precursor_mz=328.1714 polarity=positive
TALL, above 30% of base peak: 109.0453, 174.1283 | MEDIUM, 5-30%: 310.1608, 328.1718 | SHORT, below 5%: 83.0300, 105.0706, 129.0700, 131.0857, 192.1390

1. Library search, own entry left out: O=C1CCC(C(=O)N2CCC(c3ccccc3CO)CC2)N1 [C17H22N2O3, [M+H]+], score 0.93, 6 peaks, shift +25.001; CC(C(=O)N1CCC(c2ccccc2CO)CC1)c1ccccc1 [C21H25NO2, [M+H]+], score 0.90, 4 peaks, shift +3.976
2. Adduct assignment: [M+H]+
3. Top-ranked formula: C20H22FNO2
4. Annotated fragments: 310.1608 C20H21FNO+; 109.0453 C7H6F+
5. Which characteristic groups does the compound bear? amide; alcohol; benzene ring; piperidine; aryl fluoride
6. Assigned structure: O=C(Cc1ccccc1F)N1CCC(c2ccccc2CO)CC1
7. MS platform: Bruker timsTOF Pro 2
8. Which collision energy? 20/40/60 eV combined
9. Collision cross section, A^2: 181.4
